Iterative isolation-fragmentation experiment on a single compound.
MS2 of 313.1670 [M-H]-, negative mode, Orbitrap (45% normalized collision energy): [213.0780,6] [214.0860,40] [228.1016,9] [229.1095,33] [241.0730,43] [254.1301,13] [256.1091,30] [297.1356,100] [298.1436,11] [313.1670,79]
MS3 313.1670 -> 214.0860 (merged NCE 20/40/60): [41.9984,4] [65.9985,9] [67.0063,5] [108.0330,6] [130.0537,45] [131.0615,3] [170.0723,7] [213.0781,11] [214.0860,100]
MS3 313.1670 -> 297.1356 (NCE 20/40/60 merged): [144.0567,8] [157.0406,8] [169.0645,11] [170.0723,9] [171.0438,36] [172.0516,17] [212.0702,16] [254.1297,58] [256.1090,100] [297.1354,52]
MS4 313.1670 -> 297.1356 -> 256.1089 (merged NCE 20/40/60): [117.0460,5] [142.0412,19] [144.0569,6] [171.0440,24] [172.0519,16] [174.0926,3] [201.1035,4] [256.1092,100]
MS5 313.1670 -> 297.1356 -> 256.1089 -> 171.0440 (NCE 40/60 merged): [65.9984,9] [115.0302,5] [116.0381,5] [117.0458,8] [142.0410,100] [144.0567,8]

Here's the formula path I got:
C17H21N4O2- -(C6H11O)-> C11H10N4O-
C17H21N4O2- -(CH4)-> C16H17N4O2- -(C2H3N)-> C14H14N3O2-
FORMULA	C17H22N4O2
SMILES	COc1cc(Nc2ccc(NC(=O)CC(C)C)cc2)nc(C)n1
